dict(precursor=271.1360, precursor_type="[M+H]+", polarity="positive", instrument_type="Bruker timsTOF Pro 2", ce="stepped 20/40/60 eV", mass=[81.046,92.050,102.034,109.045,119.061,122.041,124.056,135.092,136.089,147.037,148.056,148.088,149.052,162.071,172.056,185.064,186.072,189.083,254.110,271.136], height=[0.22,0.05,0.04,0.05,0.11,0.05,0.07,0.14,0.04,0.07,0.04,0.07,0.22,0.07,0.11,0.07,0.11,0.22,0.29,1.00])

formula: C15H15FN4
smiles: N#Cc1c(F)cccc1N1CCCC(c2ccn[nH]2)C1
